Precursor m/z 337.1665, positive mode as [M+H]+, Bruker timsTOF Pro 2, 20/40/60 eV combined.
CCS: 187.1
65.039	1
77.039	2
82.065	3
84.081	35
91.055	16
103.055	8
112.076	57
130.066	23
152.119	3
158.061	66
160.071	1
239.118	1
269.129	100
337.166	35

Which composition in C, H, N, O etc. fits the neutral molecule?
C19H20N4O2
Q: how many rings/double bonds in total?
12
Output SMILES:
Cc1ccc(-c2cc(C(=O)N3CCCC3Cn3cccn3)on2)cc1
